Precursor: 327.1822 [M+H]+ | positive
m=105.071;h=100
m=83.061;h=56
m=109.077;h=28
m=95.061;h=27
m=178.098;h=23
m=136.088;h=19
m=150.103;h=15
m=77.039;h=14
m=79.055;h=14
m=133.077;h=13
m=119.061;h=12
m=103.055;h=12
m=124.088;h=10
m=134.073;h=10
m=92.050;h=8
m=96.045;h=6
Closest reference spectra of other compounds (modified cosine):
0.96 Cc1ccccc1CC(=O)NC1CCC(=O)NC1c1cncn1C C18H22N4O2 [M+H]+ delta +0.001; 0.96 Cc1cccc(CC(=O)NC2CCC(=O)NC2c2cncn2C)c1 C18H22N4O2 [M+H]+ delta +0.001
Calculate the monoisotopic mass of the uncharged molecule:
326.1743
Assigned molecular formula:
C18H22N4O2
Best-matching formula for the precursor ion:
C18H23N4O2+
Diagnostic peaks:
77.039 = phenyl
Structure, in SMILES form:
Cc1ccc(CC(=O)NC2CCC(=O)NC2c2cncn2C)cc1
MS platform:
Bruker timsTOF Pro 2
Energy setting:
60 eV
Collision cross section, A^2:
176.2
